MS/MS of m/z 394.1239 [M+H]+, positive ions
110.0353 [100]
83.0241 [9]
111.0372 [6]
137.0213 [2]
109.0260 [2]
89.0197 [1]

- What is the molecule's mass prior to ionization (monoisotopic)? 393.1161
- Which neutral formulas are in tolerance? C12H20ClN7O6 (+0.7 ppm), C16H14F3N7O2 (+1.3 ppm), C15H18F3N3O6 (+4.7 ppm), C19H21FNO5P (+6.3 ppm); 143 CHNOPSFCl formulas within 10 ppm
- Top-ranked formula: C16H14F3N7O2
- What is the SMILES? Cn1cnc(C(=O)N2CCC(c3nc(-c4ccccn4)no3)(C(F)(F)F)C2)n1
- MS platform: Bruker timsTOF Pro 2
- Energy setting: 60 eV
- Collision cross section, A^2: 177.2
